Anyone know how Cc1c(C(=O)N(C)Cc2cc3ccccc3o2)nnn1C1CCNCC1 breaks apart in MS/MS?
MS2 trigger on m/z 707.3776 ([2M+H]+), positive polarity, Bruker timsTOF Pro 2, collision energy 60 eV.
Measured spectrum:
strong (>30%): 131.0503 [C9H7O+]
medium (5-30%): 297.1598 243.1139 226.0880 191.1171 167.1436 136.0759 84.0822 [C5H10N+] 82.0662 [C5H8N+]
weak (<5%): 228.1033 212.0716 202.0882 200.0716 165.1013 153.1404
CCS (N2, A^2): 265.5
